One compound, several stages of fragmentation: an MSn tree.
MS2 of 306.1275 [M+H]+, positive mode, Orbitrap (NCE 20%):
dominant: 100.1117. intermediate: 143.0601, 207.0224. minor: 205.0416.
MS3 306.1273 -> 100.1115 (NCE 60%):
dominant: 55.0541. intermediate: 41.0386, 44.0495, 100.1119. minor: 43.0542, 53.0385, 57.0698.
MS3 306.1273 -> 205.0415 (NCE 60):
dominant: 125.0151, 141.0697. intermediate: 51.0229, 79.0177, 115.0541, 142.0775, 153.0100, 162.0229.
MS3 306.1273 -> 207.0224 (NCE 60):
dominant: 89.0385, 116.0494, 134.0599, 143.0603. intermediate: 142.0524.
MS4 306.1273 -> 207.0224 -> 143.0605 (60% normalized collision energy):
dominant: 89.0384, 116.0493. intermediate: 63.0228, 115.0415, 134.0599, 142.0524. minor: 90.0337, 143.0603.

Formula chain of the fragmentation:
C15H20N3O2S+ -(C9H6N2O2S)-> C6H14N+
C15H20N3O2S+ -(C6H13N)-> C9H7N2O2S+ -(O2S)-> C9H7N2+
Question: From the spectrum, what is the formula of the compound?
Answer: C15H19N3O2S
Question: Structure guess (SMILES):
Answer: CC1CCN(S(=O)(=O)Nc2cccc3cccnc23)CC1
